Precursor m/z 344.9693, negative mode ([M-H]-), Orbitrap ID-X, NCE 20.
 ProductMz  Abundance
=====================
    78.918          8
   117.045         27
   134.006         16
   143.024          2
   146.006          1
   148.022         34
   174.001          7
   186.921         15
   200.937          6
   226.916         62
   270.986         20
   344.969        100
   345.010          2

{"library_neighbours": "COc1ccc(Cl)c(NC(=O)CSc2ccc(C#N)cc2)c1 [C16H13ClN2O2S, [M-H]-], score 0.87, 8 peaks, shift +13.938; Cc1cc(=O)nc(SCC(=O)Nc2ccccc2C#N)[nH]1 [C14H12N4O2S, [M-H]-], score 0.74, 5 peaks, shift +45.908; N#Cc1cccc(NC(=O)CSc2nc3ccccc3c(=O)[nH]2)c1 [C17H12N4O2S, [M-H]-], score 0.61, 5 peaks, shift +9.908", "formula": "C15H11BrN2OS", "fragments": "226.916 C8H4BrOS-; 200.937 C7H6BrS-; 186.921 C6H4BrS-; 174.001 C9H4NOS-; 148.022 C8H6NS-; 134.006 C7H4NS-; 117.045 C7H5N2-; 78.918 Br-", "rdbe": "11", "groups": "amide; nitrile; thioether; benzene ring; aryl bromide", "smiles": "c1cc(SCC(=O)Nc2ccc(C#N)cc2)ccc1Br"}
